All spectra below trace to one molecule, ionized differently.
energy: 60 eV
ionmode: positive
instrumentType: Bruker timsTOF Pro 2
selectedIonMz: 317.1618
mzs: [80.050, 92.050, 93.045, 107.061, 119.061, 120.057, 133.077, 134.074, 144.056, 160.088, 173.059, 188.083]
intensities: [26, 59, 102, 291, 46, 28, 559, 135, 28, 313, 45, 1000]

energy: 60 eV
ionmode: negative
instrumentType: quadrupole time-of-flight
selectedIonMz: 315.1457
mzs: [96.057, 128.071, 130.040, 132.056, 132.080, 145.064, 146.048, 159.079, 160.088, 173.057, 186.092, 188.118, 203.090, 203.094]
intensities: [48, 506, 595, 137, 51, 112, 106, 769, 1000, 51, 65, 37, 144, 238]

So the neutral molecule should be 316.1545 from 317.1618 as [M+H]+; 316.1530 from 315.1457 as [M-H]-.
Formula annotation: C16H20N4O3
What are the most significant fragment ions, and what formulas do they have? from the [M+H]+ precursor, 188.083 C10H10N3O+, 160.088 C9H10N3+, 92.050 C6H6N+
Deduced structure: Cc1cc(C)n2nc(C)c(C(=O)N3CCC(C)(C(=O)O)C3)c2n1
State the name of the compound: 3-methyl-1-{2,5,7-trimethylpyrazolo[1,5-a]pyrimidine-3-carbonyl}pyrrolidine-3-carboxylic acid
